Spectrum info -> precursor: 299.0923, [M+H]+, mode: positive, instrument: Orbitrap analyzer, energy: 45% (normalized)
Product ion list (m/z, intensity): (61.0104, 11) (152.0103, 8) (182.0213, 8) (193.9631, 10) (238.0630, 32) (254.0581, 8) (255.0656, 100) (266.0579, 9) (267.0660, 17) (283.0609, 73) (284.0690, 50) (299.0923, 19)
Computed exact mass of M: 298.0841
Determine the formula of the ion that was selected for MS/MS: C17H15O5+
Can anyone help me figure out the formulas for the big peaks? 284.0690 C16H12O5+; 283.0609 C16H11O5+; 267.0660 C16H11O4+; 255.0656 C15H11O4+; 238.0630 C15H10O3+
Peak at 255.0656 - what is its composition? C15H11O4+
Losses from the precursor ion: CH3 (a methyl radical) to 284.0690; CH4O (methanol) to 267.0660
Candidate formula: C17H14O5
rdbe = 11
What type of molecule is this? O-methylated flavonoids
Biosynthetic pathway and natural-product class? Shikimates and Phenylpropanoids > Flavonoids
Which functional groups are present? phenol; methoxy; benzene ring
Exam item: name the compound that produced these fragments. Moslosooflavone
Annotated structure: COc1cc(O)c2c(=O)cc(-c3ccccc3)oc2c1OC
What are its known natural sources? Andrographis paniculata, Uvaria rufa, Mosla soochowensis and others
